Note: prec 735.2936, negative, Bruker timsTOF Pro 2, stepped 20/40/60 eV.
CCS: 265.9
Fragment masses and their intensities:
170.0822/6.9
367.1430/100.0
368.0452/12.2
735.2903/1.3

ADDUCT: [2M-H]-
FORMULA: C18H25ClN2O4
GROUPS: carboxylic acid, urea, benzene ring, morpholine, aryl chloride
SMILES: CC(C)CC(CNC(=O)N1CCOC(c2cccc(Cl)c2)C1)C(=O)O
